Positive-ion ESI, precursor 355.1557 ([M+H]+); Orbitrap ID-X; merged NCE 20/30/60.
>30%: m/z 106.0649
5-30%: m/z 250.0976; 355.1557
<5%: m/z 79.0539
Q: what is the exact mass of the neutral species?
354.1481
Predicted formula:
C22H18N4O
Compound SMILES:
c1cc(CCNC(=O)c2cc(-c3ccccn3)nc3ccccc23)ccn1
Identify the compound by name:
2-(pyridin-2-yl)-N-[2-(pyridin-4-yl)ethyl]quinoline-4-carboxamide
